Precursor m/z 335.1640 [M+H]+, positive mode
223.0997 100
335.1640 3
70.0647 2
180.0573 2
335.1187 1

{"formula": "C17H23ClN4O", "precursor_ion": "C17H24ClN4O+", "smiles": "Cc1ccc(Cl)cc1N1CCN(Cc2nc(C(C)C)no2)CC1", "instrument": "Orbitrap ID-X", "collision_energy": "20% (normalized)"}
